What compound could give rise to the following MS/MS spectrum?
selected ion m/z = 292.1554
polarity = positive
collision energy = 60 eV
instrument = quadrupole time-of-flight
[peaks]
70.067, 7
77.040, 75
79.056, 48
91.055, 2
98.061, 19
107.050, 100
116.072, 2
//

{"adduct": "[M+H]+", "formula": "C16H21NO4", "groups": "carboxylic acid; amide; benzene ring; pyrrolidine", "smiles": "CC(C)Oc1ccccc1CC(=O)N1CCC(C(=O)O)C1"}
